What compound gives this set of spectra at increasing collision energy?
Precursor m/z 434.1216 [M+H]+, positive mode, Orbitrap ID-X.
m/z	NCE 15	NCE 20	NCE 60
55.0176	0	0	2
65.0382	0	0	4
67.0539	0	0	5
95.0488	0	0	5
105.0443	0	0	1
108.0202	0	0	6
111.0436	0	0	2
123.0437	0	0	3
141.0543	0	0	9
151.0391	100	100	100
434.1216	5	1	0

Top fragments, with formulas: 151.0391 C8H7O3+
Which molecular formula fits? C22H18F3NO5
Q: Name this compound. 4-hydroxy-3-methoxy-N-[2-(3-methoxyphenoxy)-5-(trifluoromethyl)phenyl]benzamide
Candidate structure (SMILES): c1cc(C(F)(F)F)cc(NC(=O)c2ccc(O)c(OC)c2)c1Oc1cccc(OC)c1
